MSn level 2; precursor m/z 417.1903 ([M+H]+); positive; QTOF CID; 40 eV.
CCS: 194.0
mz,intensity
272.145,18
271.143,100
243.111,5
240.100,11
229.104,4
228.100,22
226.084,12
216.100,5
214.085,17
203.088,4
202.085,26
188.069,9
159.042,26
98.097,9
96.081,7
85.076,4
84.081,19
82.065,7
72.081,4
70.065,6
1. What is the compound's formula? C22H23F3N4O
2. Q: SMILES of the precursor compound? FC(F)(F)c1ccc(CN2CCCN(Cc3nc(-c4ccccc4)no3)CC2)cc1
